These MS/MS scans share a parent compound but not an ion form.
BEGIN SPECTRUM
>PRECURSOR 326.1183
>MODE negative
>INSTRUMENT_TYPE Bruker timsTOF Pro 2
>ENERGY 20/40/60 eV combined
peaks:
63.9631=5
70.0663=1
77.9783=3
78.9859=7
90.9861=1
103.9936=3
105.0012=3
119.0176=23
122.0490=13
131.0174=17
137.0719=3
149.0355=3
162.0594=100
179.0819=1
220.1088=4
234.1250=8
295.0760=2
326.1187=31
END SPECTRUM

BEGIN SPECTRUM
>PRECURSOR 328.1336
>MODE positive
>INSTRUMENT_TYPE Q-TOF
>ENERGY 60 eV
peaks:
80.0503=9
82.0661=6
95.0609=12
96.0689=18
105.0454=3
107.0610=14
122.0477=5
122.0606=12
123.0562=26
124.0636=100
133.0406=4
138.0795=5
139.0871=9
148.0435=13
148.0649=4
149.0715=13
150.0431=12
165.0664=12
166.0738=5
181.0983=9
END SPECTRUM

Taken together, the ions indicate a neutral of 327.1256 from 326.1183 as [M-H]-, 327.1263 from 328.1336 as [M+H]+.
1. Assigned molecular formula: C14H21N3O4S
2. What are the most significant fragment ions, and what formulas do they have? from the [M-H]- precursor, 234.1250 C12H16N3O2-; 162.0594 C6H12NO2S-; 131.0174 C5H7O2S-; 122.0490 C6H6N2O-; 119.0176 C4H7O2S-
3. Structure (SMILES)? COc1ccc(NC(=O)CC2CS(=O)(=O)CCN2C)c(C)n1
